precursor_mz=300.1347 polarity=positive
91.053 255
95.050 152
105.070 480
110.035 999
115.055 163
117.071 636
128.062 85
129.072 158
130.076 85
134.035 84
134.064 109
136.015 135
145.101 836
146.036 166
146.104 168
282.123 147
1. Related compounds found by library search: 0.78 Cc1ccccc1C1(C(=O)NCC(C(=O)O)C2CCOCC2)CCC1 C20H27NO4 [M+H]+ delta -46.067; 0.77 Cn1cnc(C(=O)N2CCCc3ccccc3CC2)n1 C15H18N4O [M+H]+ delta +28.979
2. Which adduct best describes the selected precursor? [M+H]+
3. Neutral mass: 299.1270
4. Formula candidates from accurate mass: C16H17N3O3 (+1.4 ppm), C8H21N5O5S (+3.6 ppm), C14H14FN7 (-6.8 ppm), C11H23FNO5P (-7.9 ppm), C14H16F3N3O (+9.6 ppm); 32 CHNOPSFCl formulas within 10 ppm
5. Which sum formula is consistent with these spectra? C16H17N3O3
6. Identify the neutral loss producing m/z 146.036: C9H14O2
7. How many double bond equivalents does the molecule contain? 10
8. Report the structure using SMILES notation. CC1(c2ccccc2)CC(C(=O)Nc2cc(C(=O)O)[nH]n2)C1
9. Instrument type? Bruker timsTOF Pro 2
10. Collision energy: 40 eV
11. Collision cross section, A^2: 266.8
